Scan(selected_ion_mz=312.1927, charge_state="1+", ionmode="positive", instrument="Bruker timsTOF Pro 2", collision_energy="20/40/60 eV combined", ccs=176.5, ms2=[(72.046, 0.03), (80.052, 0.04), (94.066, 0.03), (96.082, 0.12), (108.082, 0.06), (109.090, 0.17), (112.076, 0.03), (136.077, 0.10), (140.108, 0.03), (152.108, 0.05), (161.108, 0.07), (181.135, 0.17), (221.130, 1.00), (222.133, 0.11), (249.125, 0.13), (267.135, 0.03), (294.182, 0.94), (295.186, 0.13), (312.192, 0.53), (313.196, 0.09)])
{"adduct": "[M+H]+", "formula": "C15H25N3O4", "smiles": "COCc1cc(CN2CCCC(O)(CC(=O)N(C)C)C2)no1"}
